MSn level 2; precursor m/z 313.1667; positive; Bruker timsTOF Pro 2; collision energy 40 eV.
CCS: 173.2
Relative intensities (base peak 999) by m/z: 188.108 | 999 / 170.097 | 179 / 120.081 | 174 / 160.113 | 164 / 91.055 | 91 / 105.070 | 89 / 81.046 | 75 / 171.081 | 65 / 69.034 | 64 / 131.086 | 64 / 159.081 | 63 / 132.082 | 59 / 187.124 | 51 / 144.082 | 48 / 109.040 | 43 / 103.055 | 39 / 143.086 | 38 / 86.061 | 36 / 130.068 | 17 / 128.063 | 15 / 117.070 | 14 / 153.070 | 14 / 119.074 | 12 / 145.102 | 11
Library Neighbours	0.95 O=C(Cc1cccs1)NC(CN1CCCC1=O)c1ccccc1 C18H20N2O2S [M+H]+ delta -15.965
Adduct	[M+H]+
Neutral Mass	312.1586
Formula	C17H20N4O2
Rdbe	10
Smiles	O=C(Cc1ccn[nH]1)NC(CN1CCCC1=O)c1ccccc1
